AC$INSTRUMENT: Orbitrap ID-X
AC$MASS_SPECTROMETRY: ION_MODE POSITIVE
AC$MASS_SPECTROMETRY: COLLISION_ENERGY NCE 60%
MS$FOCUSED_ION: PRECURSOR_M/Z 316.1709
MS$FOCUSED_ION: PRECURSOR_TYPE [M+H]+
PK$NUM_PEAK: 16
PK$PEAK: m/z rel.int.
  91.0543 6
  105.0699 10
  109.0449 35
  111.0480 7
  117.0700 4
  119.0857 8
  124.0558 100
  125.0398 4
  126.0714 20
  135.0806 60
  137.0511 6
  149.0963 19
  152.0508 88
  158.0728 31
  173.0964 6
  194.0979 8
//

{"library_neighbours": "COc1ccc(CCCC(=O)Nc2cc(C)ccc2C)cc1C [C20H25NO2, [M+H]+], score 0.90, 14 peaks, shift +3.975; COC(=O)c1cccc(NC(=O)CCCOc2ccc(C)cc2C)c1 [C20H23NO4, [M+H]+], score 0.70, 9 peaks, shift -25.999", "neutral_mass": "315.1635", "formula": "C19H22FNO2", "precursor_ion": "C19H23FNO2+", "fragments": "152.0508 C8H7FNO+; 135.0806 C9H11O+; 124.0558 C7H7FN+", "rdbe": "9", "smiles": "COc1ccc(CCCC(=O)Nc2cccc(F)c2C)c(C)c1"}
